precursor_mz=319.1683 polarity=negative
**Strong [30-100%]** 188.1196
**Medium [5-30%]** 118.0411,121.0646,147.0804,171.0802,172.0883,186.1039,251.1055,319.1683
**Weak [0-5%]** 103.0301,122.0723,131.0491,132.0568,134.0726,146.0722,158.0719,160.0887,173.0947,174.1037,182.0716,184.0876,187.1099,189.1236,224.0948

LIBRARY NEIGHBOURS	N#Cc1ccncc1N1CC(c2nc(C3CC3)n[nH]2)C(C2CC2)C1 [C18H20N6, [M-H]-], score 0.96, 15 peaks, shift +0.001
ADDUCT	[M-H]-
CANDIDATE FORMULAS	C18H20N6 (+2.0 ppm), C17H27F3S (-9.3 ppm), C11H25N6O3P (+9.4 ppm); 28 CHNOPSFCl formulas within 10 ppm
FORMULA	C18H20N6
PRECURSOR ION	C18H19N6-
FRAGMENTS	251.1055 C13H11N6-; 188.1196 C11H14N3-; 186.1039 C11H12N3-; 172.0883 C10H10N3-; 171.0802 C10H9N3-; 147.0804 C8H9N3-; 121.0646 C6H7N3-; 118.0411 C6H4N3-
SMILES	N#Cc1ncccc1N1CC(c2nc(C3CC3)n[nH]2)C(C2CC2)C1
INSTRUMENT	Bruker timsTOF Pro 2
COLLISION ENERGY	40 eV
CCS	184.3
